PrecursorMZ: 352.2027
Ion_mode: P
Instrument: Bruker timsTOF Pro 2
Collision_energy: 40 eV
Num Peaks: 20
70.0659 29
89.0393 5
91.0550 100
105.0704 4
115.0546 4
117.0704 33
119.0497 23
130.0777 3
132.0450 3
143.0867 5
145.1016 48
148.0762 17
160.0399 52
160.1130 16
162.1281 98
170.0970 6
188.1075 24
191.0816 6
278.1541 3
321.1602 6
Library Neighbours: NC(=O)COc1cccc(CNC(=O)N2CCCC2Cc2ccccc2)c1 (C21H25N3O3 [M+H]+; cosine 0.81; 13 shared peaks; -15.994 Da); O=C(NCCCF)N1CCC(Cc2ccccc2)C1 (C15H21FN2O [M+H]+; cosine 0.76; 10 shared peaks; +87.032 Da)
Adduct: [M+H]+
Neutral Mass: 351.1947
Formula: C21H25N3O2
Precursor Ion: C21H26N3O2+
Fragments: 162.1281 C11H16N+, 160.0399 C9H6NO2+, 145.1016 C11H13+, 117.0704 C9H9+, 91.0550 C7H7+
Rdbe: 11
Smiles: CNC(=O)c1cccc(CNC(=O)N2CCCC2Cc2ccccc2)c1
Name: 2-benzyl-N-{[3-(methylcarbamoyl)phenyl]methyl}pyrrolidine-1-carboxamide
